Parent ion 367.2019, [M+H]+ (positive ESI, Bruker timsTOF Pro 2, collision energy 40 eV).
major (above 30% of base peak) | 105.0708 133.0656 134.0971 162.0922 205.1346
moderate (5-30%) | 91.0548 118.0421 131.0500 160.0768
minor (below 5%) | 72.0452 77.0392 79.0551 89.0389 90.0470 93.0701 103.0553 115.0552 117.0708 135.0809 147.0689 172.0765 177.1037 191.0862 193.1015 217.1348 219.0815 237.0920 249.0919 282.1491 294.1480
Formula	C22H26N2O3
Groups	amide; benzene ring
Smiles	CCN(Cc1ccc(C(=O)N(C)C)cc1)C(=O)C1OCCc2ccccc21
